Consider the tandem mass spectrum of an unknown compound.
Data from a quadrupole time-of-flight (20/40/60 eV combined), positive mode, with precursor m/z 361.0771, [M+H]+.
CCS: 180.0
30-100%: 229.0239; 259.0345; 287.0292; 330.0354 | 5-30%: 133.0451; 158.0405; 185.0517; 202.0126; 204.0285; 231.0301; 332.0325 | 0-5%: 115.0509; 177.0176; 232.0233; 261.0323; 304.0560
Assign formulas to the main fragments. 330.0354 C15H9FN3O3S+, 287.0292 C14H8FN2O2S+, 259.0345 C13H8FN2OS+, 229.0239 C12H6FN2S+, 115.0509 C4H7N2O2+
What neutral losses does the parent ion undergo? CH5N (methylamine) to 330.0354
What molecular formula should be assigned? C16H13FN4O3S
Please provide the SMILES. CNC(=O)NC(=O)COc1ncnc2scc(-c3ccc(F)cc3)c12
